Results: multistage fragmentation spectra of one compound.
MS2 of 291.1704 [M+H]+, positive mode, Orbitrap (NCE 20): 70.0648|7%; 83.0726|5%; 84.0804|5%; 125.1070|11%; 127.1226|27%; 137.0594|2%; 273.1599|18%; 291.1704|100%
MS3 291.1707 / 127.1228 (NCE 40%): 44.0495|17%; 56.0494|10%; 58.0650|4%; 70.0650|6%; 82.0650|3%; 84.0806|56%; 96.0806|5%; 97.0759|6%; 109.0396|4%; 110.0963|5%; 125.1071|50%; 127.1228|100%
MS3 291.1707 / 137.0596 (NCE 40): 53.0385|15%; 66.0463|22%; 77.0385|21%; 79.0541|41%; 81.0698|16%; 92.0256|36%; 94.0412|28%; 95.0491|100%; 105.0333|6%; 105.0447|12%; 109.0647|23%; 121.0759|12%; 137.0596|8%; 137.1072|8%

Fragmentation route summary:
C16H23N2O3+, minus C9H8O3 gives C7H15N2+
C16H23N2O3+, minus C8H14N2O gives C8H9O2+
FORMULA: C16H22N2O3
SMILES: COc1ccc(OCC(=O)N2CCN3CCCC3C2)cc1
